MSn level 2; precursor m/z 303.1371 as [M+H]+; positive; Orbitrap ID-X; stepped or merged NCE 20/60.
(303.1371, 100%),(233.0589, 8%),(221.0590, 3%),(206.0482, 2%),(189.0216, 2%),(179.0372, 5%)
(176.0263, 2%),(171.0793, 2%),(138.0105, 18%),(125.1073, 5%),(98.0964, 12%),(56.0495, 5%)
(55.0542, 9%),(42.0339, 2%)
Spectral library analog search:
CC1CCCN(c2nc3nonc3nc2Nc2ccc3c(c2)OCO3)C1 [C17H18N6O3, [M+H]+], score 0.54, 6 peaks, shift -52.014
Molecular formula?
C16H19ClN4
Structure, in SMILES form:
Cc1nnc(-c2cccc(Cl)c2)nc1N1CCC(C)CC1
Can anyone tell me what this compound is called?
3-(3-chlorophenyl)-6-methyl-5-(4-methylpiperidin-1-yl)-1,2,4-triazine
